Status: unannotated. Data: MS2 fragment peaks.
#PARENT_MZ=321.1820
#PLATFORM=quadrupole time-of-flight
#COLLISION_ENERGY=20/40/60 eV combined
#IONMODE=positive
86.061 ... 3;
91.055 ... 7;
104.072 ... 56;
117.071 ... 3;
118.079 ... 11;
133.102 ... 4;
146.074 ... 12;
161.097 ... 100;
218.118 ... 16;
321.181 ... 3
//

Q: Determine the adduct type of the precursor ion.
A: [M+H]+
Q: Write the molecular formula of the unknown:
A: C17H24N2O4
Q: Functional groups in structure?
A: amide, alcohol, benzene ring, pyrrolidine
Q: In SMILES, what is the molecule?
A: CC(C)(C)c1ccc(C(=O)NCC(=O)N2CC(O)C(O)C2)cc1
